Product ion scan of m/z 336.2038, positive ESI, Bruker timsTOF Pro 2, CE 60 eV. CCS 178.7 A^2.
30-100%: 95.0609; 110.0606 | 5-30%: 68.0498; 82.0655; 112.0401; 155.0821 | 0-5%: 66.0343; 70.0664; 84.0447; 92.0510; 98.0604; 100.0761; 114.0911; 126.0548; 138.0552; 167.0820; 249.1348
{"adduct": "[M+H]+", "formula": "C16H25N5O3", "rdbe": "7", "groups": "amide; lactam; tertiary amine; morpholine; pyrazole", "smiles": "Cc1n[nH]cc1CNC(=O)C1CC(=O)N(CCN2CCOCC2)C1"}
